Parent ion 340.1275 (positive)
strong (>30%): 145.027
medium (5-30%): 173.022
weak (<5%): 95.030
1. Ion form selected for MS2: [M+H]+
2. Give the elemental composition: C16H16F3N3O2
3. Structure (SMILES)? Cc1noc(C2CCCN(C(=O)c3ccccc3C(F)(F)F)C2)n1
4. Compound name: 3-(3-methyl-1,2,4-oxadiazol-5-yl)-1-[2-(trifluoromethyl)benzoyl]piperidine
5. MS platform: Bruker timsTOF Pro 2
6. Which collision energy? 60 eV
7. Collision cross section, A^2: 163.7
